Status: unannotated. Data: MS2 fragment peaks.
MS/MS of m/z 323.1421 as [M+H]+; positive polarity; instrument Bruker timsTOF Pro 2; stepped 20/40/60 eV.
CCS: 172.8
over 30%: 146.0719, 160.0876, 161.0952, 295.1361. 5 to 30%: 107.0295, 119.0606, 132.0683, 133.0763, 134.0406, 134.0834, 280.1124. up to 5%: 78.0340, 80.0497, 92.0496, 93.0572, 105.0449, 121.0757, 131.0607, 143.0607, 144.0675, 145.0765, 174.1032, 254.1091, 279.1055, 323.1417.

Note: [M+H]+ assumed; M = 323.1421 - 1.0073 = 322.1348 Da.
10 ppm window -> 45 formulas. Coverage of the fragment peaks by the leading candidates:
C14H16F2N6O -1.7 ppm, 100%
C17H15FN6 +1.9 ppm, 100%
C16H20ClFN4 -3.8 ppm, 84%
C12H18N8OS +7.4 ppm, 92%
C14H19FN6S -8.6 ppm, 85%
Fragment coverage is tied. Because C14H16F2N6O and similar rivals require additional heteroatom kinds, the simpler C17H15FN6 is chosen (+1.9 ppm; RDBE 13).
Main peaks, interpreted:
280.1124 C16H13FN4+, loss of CH3N2
279.1055 C16H12FN4+, loss of CH4N2
134.0406 C8H5FN+, loss of C9H11N5
133.0763 C8H9N2+, loss of C9H7FN4
107.0295 C7H4F+, loss of C10H12N6
Annotated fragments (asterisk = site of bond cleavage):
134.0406 *Cc1cc(C#N)ccc1F
133.0763 *NCc1cc(C#N)ccc1*
107.0295 *Cc1cc(*)ccc1F
The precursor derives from 4-fluoro-3-({[4-methyl-3-(5-methyl-1H-1,2,3,4-tetrazol-1-yl)phenyl]amino}methyl)benzonitrile (C17H15FN6), SMILES Cc1ccc(NCc2cc(C#N)ccc2F)cc1-n1nnnc1C.
